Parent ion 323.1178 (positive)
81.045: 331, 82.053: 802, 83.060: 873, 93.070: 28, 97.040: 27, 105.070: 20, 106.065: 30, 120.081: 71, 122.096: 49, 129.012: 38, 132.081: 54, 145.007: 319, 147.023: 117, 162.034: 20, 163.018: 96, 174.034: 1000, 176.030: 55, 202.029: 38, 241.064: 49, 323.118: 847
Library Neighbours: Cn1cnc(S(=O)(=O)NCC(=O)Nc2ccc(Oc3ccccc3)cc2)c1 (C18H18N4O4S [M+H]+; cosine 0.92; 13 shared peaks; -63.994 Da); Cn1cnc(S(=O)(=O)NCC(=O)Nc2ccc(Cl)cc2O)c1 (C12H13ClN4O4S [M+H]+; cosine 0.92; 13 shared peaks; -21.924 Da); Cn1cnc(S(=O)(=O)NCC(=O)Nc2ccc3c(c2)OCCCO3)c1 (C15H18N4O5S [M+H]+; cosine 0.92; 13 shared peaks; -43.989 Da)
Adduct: [M+H]+
Candidate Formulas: C14H18N4O3S (+1.7 ppm), C7H21ClFN6O3P (+6.2 ppm), C10H20F2O9 (+9.3 ppm); 60 CHNOPSFCl formulas within 10 ppm
Formula: C14H18N4O3S
Precursor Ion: C14H19N4O3S+
Fragments: 145.007 C4H5N2O2S+, 120.081 C8H10N+, 83.060 C4H7N2+, 82.053 C4H6N2+, 81.045 C4H5N2+
Smiles: CCc1ccc(NC(=O)CNS(=O)(=O)c2cn(C)cn2)cc1
Name: N-(4-ethylphenyl)-2-(1-methyl-1H-imidazole-4-sulfonamido)acetamide
Instrument: Bruker timsTOF Pro 2
Collision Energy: stepped 20/40/60 eV
Ccs: 178.4
